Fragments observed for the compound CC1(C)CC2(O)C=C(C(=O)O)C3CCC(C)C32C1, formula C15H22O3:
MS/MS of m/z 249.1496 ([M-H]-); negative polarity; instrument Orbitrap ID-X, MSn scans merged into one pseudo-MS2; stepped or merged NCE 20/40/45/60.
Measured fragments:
high, over 30%: m/z 187.1487 [C14H19-] 205.1590 [C14H21O-] 249.1485 [C15H21O3-]
mid, 5 to 30%: m/z 163.1128 [C11H15O-] 189.1281 [C13H17O-]
low, up to 5%: m/z 95.0502 [C6H7O-] 121.0658 [C8H9O-] 159.1178 [C12H15-]
